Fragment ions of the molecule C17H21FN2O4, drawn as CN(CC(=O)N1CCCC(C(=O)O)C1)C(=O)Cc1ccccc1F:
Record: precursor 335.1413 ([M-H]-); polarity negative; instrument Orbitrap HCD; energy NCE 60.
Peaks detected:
87.056 ... 549
109.045 ... 143
128.071 ... 1000
135.024 ... 52
153.103 ... 31
155.118 ... 674
199.108 ... 43
